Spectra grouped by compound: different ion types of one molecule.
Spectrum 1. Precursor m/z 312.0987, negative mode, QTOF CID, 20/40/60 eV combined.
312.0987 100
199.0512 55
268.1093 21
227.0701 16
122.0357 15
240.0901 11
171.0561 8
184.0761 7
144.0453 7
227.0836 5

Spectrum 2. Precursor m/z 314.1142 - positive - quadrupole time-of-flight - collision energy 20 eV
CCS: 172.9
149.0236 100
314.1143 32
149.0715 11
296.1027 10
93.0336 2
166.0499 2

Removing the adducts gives 313.1060 from 312.0987 as [M-H]-, 313.1069 from 314.1142 as [M+H]+.
- Identify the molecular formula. C16H15N3O4
- Can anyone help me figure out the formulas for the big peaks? from the [M+H]+ precursor, 296.1027 C16H14N3O3+, 149.0715 C8H9N2O+, 149.0236 C8H5O3+
- Assigned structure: Cc1noc(C23CC(CN2C(=O)c2cccc(C(=O)O)c2)C3)n1
